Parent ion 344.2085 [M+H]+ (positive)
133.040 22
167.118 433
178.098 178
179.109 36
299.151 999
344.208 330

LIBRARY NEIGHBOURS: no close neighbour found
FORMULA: C18H25N5O2
PRECURSOR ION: C18H26N5O2+
FRAGMENTS: 299.151 C16H19N4O2+; 178.098 C9H12N3O+; 167.118 C9H15N2O+
SMILES: CCNC(=O)c1ccc(NCC2CCCOC2c2ccnn2C)nc1
INSTRUMENT: Bruker timsTOF Pro 2
COLLISION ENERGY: 20 eV
CCS: 179.3
